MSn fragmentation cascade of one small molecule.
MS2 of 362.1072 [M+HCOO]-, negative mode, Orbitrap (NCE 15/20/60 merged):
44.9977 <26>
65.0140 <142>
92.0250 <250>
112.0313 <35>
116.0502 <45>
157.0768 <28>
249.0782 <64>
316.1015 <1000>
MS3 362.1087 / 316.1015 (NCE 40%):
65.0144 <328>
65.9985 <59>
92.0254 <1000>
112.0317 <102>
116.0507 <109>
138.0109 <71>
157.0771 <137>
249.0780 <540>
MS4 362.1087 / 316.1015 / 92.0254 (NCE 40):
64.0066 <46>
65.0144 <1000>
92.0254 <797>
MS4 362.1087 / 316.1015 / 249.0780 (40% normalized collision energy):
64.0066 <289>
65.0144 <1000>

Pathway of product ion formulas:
C16H14F2N5O3-, minus CH2O2 gives C15H12F2N5O-, minus C11H10F2N2O gives C4H2N3-
C16H14F2N5O3-, minus CH2O2 gives C15H12F2N5O-, minus CH3F2N gives C14H9N4O-
Formula	C15H13F2N5O
Smiles	Cc1nn(-c2ccccc2)cc1C(=O)Nc1cnn(C(F)F)c1
Name	N-[1-(difluoromethyl)-1H-pyrazol-4-yl]-3-methyl-1-phenyl-1H-pyrazole-4-carboxamide
